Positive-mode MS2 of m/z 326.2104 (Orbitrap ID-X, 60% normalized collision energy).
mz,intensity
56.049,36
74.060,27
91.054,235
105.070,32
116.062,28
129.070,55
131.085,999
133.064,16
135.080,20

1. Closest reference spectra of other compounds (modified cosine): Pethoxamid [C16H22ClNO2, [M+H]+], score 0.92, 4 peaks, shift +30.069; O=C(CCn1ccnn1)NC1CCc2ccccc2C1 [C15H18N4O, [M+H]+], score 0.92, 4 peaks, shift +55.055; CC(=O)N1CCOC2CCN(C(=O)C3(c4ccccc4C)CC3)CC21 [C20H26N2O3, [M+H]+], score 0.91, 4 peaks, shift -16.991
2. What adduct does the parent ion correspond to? [M+H]+
3. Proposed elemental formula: C21H27NO2
4. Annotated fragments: 131.085 C10H11+; 129.070 C10H9+; 91.054 C7H7+
5. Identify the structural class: Benzenoids > Tetralins
6. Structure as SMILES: C1(NCC(O)COc2ccccc2CC)CCCc2ccccc21
